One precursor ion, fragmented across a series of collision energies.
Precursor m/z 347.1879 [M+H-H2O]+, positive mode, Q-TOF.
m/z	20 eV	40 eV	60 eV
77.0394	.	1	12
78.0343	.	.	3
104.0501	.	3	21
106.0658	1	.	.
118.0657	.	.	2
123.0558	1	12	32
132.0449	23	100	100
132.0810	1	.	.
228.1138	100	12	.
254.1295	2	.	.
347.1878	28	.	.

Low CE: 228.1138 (C13H14N3O+) most intense. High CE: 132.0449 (C8H6NO+) most intense.
FORMULA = C21H24N4O2
SMILES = CCN(CC(=O)Nc1cccc(NC(C)=O)c1)Cc1ccc2[nH]ccc2c1
